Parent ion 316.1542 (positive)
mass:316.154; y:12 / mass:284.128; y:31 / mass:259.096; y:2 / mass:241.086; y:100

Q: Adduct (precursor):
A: [M+H]+
Q: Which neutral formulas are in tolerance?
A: C18H21NO4 (-0.4 ppm), C19H22FNS (+3.9 ppm), C15H22FNO5 (-4.1 ppm); 18 CHNOPSFCl formulas within 5 ppm
Q: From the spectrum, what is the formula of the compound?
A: C18H21NO4
Q: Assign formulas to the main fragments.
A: 284.128 C17H18NO3+; 241.086 C15H13O3+
Q: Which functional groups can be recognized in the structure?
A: amide, methoxy, benzene ring
Q: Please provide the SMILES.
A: COCCNC(=O)c1cccc(OCCOc2ccccc2)c1
Q: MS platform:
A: Orbitrap ID-X
Q: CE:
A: NCE 20
